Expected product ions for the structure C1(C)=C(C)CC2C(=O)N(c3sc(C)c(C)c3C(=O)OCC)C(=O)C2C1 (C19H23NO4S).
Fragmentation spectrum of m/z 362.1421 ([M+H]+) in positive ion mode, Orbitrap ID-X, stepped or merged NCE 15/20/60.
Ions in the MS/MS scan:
	mz: 316.1001, int: 999 <C17H18NO3S+>
	mz: 234.0217, int: 55 <C11H8NO3S+>
	mz: 182.0270, int: 65 <C8H8NO2S+>
	mz: 180.0114, int: 358 <C8H6NO2S+>
	mz: 154.0320, int: 138 <C7H8NOS+>
	mz: 152.0164, int: 29 <C7H6NOS+>
	mz: 135.0803, int: 53 <C9H11O+>
	mz: 133.0646, int: 79 <C9H9O+>
	mz: 126.0371, int: 57 <C6H8NS+>
	mz: 109.0646, int: 22 <C7H9O+>
	mz: 107.0854, int: 372 <C8H11+>
	mz: 105.0698, int: 50 <C8H9+>
	mz: 91.0542, int: 51 <C7H7+>
	mz: 79.0542, int: 39 <C6H7+>
